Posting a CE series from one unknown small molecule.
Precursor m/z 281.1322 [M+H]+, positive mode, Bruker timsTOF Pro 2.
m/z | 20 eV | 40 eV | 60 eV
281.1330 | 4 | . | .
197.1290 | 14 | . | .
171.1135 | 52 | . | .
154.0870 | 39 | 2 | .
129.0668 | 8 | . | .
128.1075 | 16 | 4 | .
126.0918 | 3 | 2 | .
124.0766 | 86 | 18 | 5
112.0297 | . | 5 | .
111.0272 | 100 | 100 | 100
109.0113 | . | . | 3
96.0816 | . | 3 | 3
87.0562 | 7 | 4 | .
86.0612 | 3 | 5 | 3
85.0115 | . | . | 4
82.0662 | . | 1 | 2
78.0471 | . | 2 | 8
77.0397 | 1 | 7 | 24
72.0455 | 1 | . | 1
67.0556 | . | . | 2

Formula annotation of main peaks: 197.1290 C10H17N2O2+; 171.1135 C8H15N2O2+; 154.0870 C8H12NO2+; 128.1075 C7H14NO+; 124.0766 C7H10NO+; 111.0272 C6H7S+; 77.0397 C6H5+. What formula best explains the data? C14H20N2O2S. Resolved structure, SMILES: CC(NC(=O)N1CCOCC1C1CC1)c1cccs1.
